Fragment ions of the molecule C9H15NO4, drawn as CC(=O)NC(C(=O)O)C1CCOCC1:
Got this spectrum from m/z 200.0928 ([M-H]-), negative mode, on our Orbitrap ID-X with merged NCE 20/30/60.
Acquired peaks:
41.003  5 / 41.998  9 / 58.029  35 / 156.102  13 / 158.082  100 / 200.092  74
